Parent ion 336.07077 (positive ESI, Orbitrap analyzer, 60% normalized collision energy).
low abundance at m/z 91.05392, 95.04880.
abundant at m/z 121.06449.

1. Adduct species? [M+H]+
2. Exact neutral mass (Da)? 335.0633
3. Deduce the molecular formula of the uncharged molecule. C15H18BrN3O
4. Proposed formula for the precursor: C15H19BrN3O+
5. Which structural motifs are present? methoxy; tertiary amine; benzene ring; pyrazole; aryl bromide
6. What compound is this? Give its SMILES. COc1ccc(CN2CC(Cn3cc(Br)cn3)C2)cc1
